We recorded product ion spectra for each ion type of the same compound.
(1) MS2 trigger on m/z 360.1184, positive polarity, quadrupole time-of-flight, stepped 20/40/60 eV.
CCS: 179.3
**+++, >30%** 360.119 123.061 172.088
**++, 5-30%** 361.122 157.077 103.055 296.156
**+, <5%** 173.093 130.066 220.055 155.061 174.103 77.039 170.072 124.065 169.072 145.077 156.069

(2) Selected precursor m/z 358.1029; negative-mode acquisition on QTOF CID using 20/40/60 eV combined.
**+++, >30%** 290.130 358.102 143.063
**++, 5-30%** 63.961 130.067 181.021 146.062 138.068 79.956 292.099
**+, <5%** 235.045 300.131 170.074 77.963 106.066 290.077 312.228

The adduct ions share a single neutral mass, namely 359.1111 from 360.1184 as [M+H]+; 359.1102 from 358.1029 as [M-H]-.
Question: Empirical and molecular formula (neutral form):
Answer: C18H18FN3O2S
Question: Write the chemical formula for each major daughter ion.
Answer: from the [M-H]- precursor, 106.066 C7H8N-, 63.961 O2S-
Question: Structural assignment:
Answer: Cc1ccc(CS(=O)(=O)NCc2ccccc2-n2ccnc2)c(F)c1
Question: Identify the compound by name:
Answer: 1-(2-fluoro-4-methylphenyl)-N-{[2-(1H-imidazol-1-yl)phenyl]methyl}methanesulfonamide
